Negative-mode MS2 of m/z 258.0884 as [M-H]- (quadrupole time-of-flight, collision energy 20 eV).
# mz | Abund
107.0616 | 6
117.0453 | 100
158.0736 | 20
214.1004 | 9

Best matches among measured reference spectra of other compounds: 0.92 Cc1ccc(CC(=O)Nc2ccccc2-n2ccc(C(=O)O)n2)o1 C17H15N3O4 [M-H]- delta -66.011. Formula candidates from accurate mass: C13H13N3O3 (-0.1 ppm), C7H18ClN3O5 (+8.4 ppm), C11H12F3N3O (+9.4 ppm); 20 CHNOPSFCl formulas within 10 ppm. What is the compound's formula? C13H13N3O3. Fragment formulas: 214.1004 C12H12N3O-; 158.0736 C9H8N3-. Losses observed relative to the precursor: CO2 (carbon dioxide) to 214.1004. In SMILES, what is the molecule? CCC(=O)Nc1ccccc1-n1ccc(C(=O)O)n1.
